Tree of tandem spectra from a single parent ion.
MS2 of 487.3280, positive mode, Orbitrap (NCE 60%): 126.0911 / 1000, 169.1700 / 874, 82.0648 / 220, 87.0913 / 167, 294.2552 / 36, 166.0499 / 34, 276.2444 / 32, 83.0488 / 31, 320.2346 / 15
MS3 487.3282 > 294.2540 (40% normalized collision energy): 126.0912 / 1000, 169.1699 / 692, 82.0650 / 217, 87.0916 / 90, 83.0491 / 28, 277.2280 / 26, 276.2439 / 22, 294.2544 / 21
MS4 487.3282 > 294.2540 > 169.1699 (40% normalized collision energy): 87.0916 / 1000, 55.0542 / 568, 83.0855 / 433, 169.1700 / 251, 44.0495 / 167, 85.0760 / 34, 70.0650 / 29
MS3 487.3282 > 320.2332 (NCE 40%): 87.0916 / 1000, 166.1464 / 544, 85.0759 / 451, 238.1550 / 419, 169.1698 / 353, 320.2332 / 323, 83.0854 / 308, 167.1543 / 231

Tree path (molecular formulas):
C27H43N4O4+ -(C10H11NO3)-> C17H32N3O+ -(C7H11NO)-> C10H21N2+
C27H43N4O4+ -(C9H13NO2)-> C18H30N3O2+
{"adduct": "[M+H]+", "formula": "C27H42N4O4", "smiles": "CCOC(=O)c1c(C)[nH]c(C(=O)N2CCC(CC(=O)N3CCN(C4CCCCC4)CC3)CC2)c1C"}
